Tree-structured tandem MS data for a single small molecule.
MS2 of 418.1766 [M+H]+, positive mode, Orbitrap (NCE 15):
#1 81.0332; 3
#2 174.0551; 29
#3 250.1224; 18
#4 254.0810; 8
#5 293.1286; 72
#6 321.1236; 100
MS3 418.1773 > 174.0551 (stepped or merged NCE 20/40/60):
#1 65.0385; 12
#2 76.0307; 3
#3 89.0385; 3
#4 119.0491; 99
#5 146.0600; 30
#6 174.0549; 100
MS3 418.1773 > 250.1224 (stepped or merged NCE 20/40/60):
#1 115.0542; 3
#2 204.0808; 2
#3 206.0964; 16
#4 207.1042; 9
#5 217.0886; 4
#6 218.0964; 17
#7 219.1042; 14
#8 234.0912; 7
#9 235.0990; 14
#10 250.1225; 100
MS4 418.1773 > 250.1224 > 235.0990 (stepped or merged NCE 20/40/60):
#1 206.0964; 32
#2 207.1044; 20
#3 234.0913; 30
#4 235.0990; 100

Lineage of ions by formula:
C24H24N3O4+ -(C14H16N2O2)-> C10H8NO2+
1. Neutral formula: C24H23N3O4
2. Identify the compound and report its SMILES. COc1ccc2cc(C(=O)NC(Cc3ccccc3)C(=O)NCc3ccco3)[nH]c2c1
